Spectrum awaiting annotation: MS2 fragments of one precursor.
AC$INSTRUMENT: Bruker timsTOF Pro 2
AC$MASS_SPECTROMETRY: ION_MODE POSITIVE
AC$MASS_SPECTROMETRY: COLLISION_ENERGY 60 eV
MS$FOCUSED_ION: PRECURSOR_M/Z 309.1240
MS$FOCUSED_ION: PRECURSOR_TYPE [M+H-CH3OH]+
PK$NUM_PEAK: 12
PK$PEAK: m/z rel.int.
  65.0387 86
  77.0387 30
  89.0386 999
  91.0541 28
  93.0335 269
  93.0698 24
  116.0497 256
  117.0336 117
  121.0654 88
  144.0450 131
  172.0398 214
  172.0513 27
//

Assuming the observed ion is [M+H-CH3OH]+, M is 309.1240 + 31.0189 = 340.1429 Da.
The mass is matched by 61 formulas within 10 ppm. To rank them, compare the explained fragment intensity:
C12H20N8O2S -0.2 ppm, 100%
C16H21FN2O5 -1.5 ppm, 100%
C19H20N2O4 +1.9 ppm, 100%
C14H21ClN6O2 +4.4 ppm, 100%
Parsimony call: C19H20N2O4 (+1.9 ppm, RDBE 11) beats C12H20N8O2S, which covers the fragments equally but needs more heteroatom kinds.
Diagnostic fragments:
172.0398 C10H6NO2+, loss of C8H11NO
144.0450 C9H6NO+, loss of C9H11NO2
116.0497 C8H6N+, loss of C10H11NO3
93.0335 C6H5O+, loss of C12H12N2O2
89.0386 C7H5+, loss of C11H12N2O3
These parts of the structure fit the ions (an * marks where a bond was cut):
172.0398 *C(=O)c1ccc(-c2cnco2)cc1
144.0450 *c1ccc(-c2cnco2)cc1
The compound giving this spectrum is methyl 3-[4-(1,3-oxazol-5-yl)benzamido]bicyclo[2.2.1]heptane-2-carboxylate, C19H20N2O4, SMILES COC(=O)C1C2CCC(C2)C1NC(=O)c1ccc(-c2cnco2)cc1.
